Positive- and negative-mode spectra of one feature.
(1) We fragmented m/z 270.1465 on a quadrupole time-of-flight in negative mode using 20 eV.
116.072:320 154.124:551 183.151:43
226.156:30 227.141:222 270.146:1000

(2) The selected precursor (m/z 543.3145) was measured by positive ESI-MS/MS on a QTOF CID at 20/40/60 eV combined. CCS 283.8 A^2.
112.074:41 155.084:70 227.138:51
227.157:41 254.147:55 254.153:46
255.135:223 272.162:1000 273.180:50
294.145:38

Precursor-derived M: 271.1538 from 270.1465 as [M-H]-; 271.1536 from 543.3145 as [2M+H]+.
Chemical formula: C12H21N3O4
Major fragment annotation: from the [2M+H]+ precursor, 272.162 C12H22N3O4+, 227.138 C11H19N2O3+
Inferred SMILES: C(C)(C)N(CC(=O)O)C(=O)C1CCCN(C(N)=O)C1
